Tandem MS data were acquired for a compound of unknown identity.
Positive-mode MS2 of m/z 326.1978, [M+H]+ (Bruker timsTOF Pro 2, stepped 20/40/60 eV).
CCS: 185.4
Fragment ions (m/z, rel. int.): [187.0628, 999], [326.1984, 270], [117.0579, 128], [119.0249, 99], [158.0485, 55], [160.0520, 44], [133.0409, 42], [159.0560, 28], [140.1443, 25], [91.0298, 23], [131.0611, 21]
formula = C18H23N5O
smiles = CC(C)C1N(C(=O)Nc2ccc(-n3cccn3)nc2)CC12CCC2
name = 1-(propan-2-yl)-N-[6-(1H-pyrazol-1-yl)pyridin-3-yl]-2-azaspiro[3.3]heptane-2-carboxamide
